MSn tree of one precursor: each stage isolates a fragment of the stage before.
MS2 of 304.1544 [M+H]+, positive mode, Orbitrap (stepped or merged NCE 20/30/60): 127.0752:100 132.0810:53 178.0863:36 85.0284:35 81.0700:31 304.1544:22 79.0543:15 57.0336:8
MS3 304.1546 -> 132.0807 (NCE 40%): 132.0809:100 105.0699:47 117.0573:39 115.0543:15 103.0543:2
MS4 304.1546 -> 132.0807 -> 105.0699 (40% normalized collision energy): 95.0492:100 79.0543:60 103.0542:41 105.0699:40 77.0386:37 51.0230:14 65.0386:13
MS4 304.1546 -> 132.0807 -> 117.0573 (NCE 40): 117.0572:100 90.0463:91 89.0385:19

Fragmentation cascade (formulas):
C17H22NO4+ -(C8H12O4)-> C9H10N+ -(CHN)-> C8H9+
C17H22NO4+ -(C8H12O4)-> C9H10N+ -(CH3)-> C8H7N+
{"formula": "C17H21NO4", "smiles": "O=C(O)C1c2ccccc2CCN1C(=O)CCC1CCCO1"}
